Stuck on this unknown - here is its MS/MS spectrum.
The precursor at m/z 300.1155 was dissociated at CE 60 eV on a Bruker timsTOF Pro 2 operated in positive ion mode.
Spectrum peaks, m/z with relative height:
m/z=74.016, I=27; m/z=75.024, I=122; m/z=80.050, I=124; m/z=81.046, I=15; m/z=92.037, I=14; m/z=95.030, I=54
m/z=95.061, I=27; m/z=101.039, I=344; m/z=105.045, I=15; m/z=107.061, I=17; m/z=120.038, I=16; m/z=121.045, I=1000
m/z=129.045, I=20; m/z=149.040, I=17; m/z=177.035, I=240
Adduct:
[M+H]+
Precursor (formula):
C16H15FN3O2+
Loss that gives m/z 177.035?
C6H9N3
Formula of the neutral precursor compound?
C16H14FN3O2
Structure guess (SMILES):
Cc1ccc(F)c2oc(C(=O)N3CCc4cn[nH]c4C3)cc12
Name:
6-(7-fluoro-4-methyl-1-benzofuran-2-carbonyl)-1H,4H,5H,6H,7H-pyrazolo[3,4-c]pyridine
